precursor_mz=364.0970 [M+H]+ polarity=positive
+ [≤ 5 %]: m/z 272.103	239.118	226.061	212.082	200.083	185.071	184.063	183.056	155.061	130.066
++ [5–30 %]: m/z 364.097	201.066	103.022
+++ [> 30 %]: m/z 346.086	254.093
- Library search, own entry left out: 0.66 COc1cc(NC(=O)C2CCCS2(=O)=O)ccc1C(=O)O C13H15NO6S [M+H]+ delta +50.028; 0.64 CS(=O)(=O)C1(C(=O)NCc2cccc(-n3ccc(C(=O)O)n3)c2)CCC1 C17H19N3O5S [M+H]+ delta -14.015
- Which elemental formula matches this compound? C16H17N3O5S
- Annotated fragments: 346.086 C16H16N3O4S+; 254.093 C14H12N3O2+; 226.061 C12H8N3O2+; 201.066 C11H9N2O2+; 103.022 C4H7OS+
- What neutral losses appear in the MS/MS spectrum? H2O (water) to 346.086
- In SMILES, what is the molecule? O=C(O)c1ccn(-c2cccc(CNC(=O)C3CCS(=O)(=O)C3)c2)n1
- Instrument: Bruker timsTOF Pro 2
- Which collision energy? 40 eV
- CCS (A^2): 175.7
